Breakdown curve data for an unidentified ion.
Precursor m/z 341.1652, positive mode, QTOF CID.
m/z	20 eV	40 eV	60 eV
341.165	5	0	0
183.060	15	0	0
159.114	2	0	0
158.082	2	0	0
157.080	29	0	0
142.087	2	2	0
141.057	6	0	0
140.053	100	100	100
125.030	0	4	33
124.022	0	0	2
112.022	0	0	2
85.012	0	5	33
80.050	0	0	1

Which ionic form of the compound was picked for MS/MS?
[M+H]+
Key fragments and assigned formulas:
183.060 C8H11N2OS+, 157.080 C7H13N2S+, 140.053 C7H10NS+, 125.030 C6H7NS+
Anyone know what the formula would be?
C15H24N4O3S
Resolved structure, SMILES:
CCc1nc(C(C)NC(=O)NC2CCN(C(=O)OC)CC2)cs1
